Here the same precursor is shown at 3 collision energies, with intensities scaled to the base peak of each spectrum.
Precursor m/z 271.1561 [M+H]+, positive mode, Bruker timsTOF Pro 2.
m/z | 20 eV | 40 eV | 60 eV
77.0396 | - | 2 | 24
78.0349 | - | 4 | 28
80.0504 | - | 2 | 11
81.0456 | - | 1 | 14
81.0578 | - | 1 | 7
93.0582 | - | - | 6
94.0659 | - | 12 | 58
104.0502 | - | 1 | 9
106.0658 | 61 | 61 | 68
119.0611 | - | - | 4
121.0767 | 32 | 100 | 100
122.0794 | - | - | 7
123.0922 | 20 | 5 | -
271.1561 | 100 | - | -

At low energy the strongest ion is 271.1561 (C15H19N4O+), but at high energy 121.0767 (C7H9N2+) outgrows it.
Annotate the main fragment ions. 123.0922 C7H11N2+, 121.0767 C7H9N2+, 106.0658 C7H8N+, 94.0659 C6H8N+, 81.0456 C4H5N2+, 80.0504 C5H6N+, 78.0349 C5H4N+, 77.0396 C6H5+. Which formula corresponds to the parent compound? C15H18N4O. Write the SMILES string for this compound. O=C(NCCc1ccccn1)C1CCCc2[nH]ncc21.
